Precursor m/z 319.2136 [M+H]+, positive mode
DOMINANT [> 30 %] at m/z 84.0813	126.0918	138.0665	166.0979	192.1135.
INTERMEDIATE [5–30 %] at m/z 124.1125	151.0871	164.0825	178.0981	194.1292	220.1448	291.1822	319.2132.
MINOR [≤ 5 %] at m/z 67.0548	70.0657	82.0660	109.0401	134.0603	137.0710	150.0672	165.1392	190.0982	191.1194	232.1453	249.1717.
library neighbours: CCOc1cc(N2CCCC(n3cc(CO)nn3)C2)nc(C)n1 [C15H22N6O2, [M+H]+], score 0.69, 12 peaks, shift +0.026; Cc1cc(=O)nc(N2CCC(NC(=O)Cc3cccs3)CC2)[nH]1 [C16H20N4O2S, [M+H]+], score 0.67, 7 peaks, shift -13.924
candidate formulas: C10H26N10S (+0.2 ppm), C14H27FN4O3 (-1.2 ppm), C17H26N4O2 (+2.3 ppm), C16H31ClN2O2 (-3.4 ppm); 13 CHNOPSFCl formulas within 10 ppm
formula: C17H26N4O2
fragments: 192.1135 C10H14N3O+, 138.0665 C6H8N3O+, 126.0918 C7H12NO+
name: N-cyclopropyl-N-{[1-(6-ethoxy-2-methylpyrimidin-4-yl)pyrrolidin-2-yl]methyl}acetamide
smiles: CCOc1cc(N2CCCC2CN(C(C)=O)C2CC2)nc(C)n1
instrument: Bruker timsTOF Pro 2
collision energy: 40 eV
